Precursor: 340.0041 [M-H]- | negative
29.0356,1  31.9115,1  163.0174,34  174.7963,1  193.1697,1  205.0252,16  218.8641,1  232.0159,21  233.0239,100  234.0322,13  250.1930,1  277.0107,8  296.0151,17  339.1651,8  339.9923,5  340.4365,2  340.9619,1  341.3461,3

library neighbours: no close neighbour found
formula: C14H12ClNO5S
fragments: 296.0151 C13H11ClNO3S-; 234.0322 C12H9ClNO2-; 232.0159 C12H7ClNO2-
rdbe: 9
name: 5-{[4-chloro-3-(methanesulfinylmethyl)phenyl]carbamoyl}furan-3-carboxylic acid
smiles: CS(=O)Cc1cc(NC(=O)c2cc(C(=O)O)co2)ccc1Cl
instrument: Bruker timsTOF Pro 2
collision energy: 20/40/60 eV combined
ccs: 193.6
